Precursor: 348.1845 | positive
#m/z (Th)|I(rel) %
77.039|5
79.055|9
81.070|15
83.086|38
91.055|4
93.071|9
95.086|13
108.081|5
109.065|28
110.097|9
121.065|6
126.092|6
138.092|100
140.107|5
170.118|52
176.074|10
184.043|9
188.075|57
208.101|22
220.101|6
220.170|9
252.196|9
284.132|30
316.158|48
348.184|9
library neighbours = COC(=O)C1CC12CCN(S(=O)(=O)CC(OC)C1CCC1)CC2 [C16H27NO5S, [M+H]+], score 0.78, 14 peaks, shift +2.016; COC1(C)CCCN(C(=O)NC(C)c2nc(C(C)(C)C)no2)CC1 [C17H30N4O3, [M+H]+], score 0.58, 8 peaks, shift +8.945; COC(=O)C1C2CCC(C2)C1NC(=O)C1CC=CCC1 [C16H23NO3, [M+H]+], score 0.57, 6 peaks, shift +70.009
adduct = [M+H]+
formula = C16H29NO5S
smiles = COC(=O)C1CC12CCN(S(=O)(=O)CC(CC(C)C)OC)CC2
instrument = Bruker timsTOF Pro 2
collision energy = stepped 20/40/60 eV
ccs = 181.9
